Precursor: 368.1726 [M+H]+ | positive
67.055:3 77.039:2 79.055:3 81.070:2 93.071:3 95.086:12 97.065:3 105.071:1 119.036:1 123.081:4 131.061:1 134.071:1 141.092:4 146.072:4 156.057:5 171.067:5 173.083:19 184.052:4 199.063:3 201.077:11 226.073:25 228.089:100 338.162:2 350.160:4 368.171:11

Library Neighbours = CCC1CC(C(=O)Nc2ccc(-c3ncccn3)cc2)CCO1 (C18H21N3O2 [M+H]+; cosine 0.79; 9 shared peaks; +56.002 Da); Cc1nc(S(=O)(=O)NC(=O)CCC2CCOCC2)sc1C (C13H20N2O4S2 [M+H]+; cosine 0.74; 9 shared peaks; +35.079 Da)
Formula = C19H21N5O3
Groups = amide; benzene ring; pyrazole; pyrimidine
Smiles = O=C(CCC1CCOCC1)Nc1ccc(-n2ncc3c(=O)[nH]cnc32)cc1
Instrument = Bruker timsTOF Pro 2
Collision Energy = 20/40/60 eV combined
Ccs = 195.9
